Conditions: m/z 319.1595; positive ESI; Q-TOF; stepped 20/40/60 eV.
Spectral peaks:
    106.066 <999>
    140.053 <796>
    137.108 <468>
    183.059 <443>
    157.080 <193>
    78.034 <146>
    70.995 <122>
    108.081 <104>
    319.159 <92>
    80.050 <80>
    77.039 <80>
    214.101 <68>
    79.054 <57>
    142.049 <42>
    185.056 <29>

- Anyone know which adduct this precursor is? [M+H]+
- Write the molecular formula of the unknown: C16H22N4OS
- Total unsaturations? 8
- Compound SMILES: c1ccc(C(C)N(C)C(=O)NCc2csc(C(C)C)n2)cn1
